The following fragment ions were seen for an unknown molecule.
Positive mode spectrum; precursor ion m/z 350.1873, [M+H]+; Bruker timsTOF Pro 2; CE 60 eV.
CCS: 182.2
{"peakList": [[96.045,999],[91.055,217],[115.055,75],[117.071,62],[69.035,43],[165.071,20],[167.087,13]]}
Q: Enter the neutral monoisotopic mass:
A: 349.1790
Q: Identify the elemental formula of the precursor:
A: C21H24N3O2+
Q: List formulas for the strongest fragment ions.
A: 117.071 C9H9+; 115.055 C9H7+; 96.045 C5H6NO+; 91.055 C7H7+
Q: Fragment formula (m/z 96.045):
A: C5H6NO+
Q: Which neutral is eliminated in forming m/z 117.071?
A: C12H15N3O2
Q: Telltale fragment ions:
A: 91.055 = benzyl/tropylium
Q: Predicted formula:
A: C21H23N3O2
Q: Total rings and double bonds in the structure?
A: 12
Q: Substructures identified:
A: urea; benzene ring
Q: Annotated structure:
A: Cc1ocnc1CNC(=O)NC(C)C(c1ccccc1)c1ccccc1
Q: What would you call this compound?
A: 1-(1,1-diphenylpropan-2-yl)-3-[(5-methyl-1,3-oxazol-4-yl)methyl]urea
